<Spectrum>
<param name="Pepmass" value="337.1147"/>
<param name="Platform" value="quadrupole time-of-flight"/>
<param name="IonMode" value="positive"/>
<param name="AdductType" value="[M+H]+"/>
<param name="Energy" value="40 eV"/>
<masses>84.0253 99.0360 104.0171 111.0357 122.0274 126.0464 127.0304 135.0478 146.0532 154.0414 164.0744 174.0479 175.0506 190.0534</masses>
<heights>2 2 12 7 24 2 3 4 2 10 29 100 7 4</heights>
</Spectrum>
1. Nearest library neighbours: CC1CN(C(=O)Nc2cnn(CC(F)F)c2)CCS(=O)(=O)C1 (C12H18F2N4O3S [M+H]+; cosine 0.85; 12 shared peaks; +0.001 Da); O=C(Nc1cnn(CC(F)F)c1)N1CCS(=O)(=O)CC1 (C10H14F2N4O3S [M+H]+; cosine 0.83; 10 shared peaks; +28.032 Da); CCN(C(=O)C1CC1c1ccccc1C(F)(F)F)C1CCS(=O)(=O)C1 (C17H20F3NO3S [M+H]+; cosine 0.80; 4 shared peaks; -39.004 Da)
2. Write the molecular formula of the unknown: C12H18F2N4O3S
3. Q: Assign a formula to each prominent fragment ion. 174.0479 C6H6F2N3O+; 164.0744 C6H14NO2S+; 154.0414 C6H5FN3O+; 122.0274 C3H8NO2S+; 104.0171 C3H6NOS+
4. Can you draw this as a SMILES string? CC1CCN(C(=O)Nc2cnn(CC(F)F)c2)CCS1(=O)=O
5. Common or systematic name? N-[1-(2,2-difluoroethyl)-1H-pyrazol-4-yl]-7-methyl-1,1-dioxo-1lambda6,4-thiazepane-4-carboxamide
